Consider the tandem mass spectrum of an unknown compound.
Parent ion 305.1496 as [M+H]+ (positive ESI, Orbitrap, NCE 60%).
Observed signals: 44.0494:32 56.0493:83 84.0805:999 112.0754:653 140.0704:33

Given [M+H]+, one obtains M = 305.1496 - 1.0073 = 304.1423 Da.
Q: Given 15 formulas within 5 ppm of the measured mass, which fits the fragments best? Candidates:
C16H20N2O4 +0.1 ppm, 100%
C9H20N8O2S -2.2 ppm, 100%
C11H21ClN6O2 +2.9 ppm, 100%
C10H21N6O3P +3.4 ppm, 100%
Result: C16H20N2O4 (+0.1 ppm, RDBE 8). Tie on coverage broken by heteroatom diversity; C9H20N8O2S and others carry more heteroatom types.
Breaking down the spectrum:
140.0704 C7H10NO2+, loss of C9H11NO2
112.0754 C6H10NO+, loss of C10H11NO3
84.0805 C5H10N+, loss of C11H11NO4; tetrahydropyridinium (piperidine type)
56.0493 C3H6N+, loss of C13H15NO4
44.0494 C2H6N+, loss of C14H15NO4
Candidate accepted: c1cc(C(=O)O)ccc1CN(C)C(=O)CN1CCCCC1=O, C16H20N2O4.
